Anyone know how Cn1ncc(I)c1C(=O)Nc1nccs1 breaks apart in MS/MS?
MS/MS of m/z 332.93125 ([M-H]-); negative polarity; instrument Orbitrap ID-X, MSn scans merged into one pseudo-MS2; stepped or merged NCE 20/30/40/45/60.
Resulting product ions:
data = [(41.99835, 5, "CNO-"), (56.98020, 8), (124.98085, 10, "C4HN2OS-"), (126.90490, 100, "I-"), (179.93096, 28), (206.94157, 25, "C4H4IN2-"), (332.93016, 49, "C8H6IN4OS-")]
